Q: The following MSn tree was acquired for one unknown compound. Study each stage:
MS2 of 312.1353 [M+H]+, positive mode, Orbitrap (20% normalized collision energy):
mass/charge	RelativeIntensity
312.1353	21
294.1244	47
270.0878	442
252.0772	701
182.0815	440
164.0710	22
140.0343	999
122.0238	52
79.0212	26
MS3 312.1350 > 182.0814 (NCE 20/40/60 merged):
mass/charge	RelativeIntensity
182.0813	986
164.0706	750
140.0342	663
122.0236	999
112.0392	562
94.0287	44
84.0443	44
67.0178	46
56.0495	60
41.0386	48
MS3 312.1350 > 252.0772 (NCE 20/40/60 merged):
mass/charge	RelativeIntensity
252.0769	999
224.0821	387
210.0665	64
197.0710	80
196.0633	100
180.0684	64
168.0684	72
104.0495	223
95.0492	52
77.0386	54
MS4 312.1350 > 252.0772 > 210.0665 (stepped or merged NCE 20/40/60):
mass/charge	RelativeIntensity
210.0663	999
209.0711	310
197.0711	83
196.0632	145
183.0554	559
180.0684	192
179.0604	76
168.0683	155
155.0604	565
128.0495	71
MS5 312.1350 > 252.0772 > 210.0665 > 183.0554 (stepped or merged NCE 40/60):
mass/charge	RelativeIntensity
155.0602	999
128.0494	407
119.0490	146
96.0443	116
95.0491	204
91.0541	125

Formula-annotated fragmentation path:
C17H18N3O3+ -(C3H8O)-> C14H10N3O2+ -(C2H2O)-> C12H8N3O+ -(CHN)-> C11H7N2O+
1. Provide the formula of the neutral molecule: C17H17N3O3
2. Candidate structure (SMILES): CC(C)Oc1ncccc1C(=O)Nc1ccc2c(c1)CC(=O)N2
